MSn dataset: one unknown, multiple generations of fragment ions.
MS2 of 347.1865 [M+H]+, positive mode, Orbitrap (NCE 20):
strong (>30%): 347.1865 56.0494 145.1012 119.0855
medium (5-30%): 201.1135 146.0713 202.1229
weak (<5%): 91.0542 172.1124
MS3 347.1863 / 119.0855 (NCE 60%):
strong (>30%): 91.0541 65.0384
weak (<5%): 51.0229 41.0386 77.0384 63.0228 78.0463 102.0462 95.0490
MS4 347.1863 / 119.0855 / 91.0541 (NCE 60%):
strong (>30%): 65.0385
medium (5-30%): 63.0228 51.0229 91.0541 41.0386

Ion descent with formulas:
C21H23N4O+, minus C12H12N4O gives C9H11+, minus C2H4 gives C7H7+
Q: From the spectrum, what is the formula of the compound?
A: C21H22N4O
Q: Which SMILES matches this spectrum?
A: CCC(C(=O)N1CC(n2cc(-c3ccccc3)nn2)C1)c1ccccc1
